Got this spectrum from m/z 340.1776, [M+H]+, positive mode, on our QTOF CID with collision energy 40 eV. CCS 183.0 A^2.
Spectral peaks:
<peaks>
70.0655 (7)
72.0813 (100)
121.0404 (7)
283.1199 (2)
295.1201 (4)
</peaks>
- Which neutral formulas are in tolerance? C15H22FN5O3 (-1.0 ppm), C18H21N5O2 (+2.4 ppm), C14H27ClFN3O3 (-6.4 ppm); 33 CHNOPSFCl formulas within 10 ppm
- Candidate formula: C18H21N5O2
- Determine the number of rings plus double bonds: 11
- Structure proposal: c1(-c2cc(NC(=O)c3cnn(CCN(C)C)c3)ccc2C)ncco1
